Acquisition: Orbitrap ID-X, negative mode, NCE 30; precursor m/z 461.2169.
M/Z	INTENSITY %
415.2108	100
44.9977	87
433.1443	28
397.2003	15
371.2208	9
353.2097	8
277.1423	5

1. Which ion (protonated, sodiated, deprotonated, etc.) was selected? [M+HCOO]-
2. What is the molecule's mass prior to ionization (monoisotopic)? 416.2199
3. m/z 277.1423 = C16H21O4-
4. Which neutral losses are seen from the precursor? CH2O2 (formic acid from the adduct) to 415.2108
5. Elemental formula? C24H32O6
6. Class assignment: Lipids and lipid-like molecules > Steroids and steroid derivatives > Steroid lactones
7. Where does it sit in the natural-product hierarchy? Terpenoids / Steroids / Bufadienolides
8. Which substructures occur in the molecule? ketone; alcohol; steroid-type tetracycle
9. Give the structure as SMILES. C1(O)CCC2(C)C(CCC3C2C(O)C(=O)C2(C)C(c4ccc(=O)oc4)CCC32O)C1
10. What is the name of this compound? Arenobufagin
